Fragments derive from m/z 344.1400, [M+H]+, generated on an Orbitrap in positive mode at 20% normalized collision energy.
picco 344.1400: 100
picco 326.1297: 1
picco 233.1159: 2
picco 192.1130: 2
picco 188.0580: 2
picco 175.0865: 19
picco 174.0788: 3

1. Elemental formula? C18H18FN3O3
2. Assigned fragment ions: 175.0865 C10H11N2O+
3. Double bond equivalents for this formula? 11
4. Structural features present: amide; benzene ring; furan; imidazole; aryl fluoride
5. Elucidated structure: Cn1cc(-c2ccco2)nc1CCNC(=O)COc1ccc(F)cc1
